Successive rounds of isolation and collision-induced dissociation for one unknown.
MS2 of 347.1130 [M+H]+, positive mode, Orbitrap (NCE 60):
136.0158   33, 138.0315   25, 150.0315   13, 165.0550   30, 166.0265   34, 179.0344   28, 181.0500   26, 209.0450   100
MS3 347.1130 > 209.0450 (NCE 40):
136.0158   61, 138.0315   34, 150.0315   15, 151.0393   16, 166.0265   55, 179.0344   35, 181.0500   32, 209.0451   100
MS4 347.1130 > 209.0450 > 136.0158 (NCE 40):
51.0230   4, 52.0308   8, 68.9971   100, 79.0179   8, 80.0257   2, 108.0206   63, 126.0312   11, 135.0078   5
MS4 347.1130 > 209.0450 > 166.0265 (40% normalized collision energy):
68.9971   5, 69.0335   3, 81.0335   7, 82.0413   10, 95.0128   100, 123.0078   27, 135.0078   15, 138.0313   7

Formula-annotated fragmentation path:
C18H19O7+ -(C8H10O2)-> C10H9O5+ -(C3H5O2)-> C7H4O3+
C18H19O7+ -(C8H10O2)-> C10H9O5+ -(C2H3O)-> C8H6O4+
1. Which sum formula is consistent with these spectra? C18H18O7
2. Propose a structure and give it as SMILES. c1c(O)cc(C(=O)OC)c(C(=O)c2c(O)cc(C)cc2OC)c1OC
3. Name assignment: Monomethylsulochrin
